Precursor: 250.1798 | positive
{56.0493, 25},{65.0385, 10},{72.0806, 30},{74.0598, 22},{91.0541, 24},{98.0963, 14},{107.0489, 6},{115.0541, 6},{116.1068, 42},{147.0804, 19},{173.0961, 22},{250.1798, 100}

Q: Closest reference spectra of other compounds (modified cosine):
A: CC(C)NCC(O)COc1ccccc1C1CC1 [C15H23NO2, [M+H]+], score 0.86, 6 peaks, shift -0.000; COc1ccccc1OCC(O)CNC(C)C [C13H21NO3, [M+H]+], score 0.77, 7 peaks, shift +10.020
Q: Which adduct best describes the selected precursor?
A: [M+H]+
Q: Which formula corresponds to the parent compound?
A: C15H23NO2
Q: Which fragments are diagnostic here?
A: 91.0541 = benzyl/tropylium
Q: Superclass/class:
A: Phenol ethers
Q: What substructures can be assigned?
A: alcohol; secondary amine; benzene ring
Q: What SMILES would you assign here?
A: C=CCc1ccccc1OCC(O)CNC(C)C
Q: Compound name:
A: Alprenolol
Q: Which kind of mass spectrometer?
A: Orbitrap ID-X, MSn scans merged into one pseudo-MS2
Q: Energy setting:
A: merged NCE 20/30/40/60
